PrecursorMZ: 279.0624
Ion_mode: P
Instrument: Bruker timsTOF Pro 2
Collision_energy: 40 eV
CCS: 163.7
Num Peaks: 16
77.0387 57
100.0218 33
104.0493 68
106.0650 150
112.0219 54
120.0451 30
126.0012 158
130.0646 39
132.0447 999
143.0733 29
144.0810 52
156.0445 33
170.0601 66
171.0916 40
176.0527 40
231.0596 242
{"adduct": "[M+H]+", "neutral_mass": "278.0548", "precursor_ion": "C13H15N2OS2+", "fragments": "231.0596 C12H11N2OS+; 132.0447 C8H6NO+; 126.0012 C5H4NOS+; 106.0650 C7H8N+; 104.0493 C7H6N+", "neutral_losses": "CH4S (methanethiol) to 231.0596", "diagnostic_ions": "77.0387 = phenyl", "formula": "C13H14N2OS2", "rdbe": "8", "groups": "amide, thioether, benzene ring, thiazole", "smiles": "CSCc1ccccc1NC(=O)c1scnc1C"}
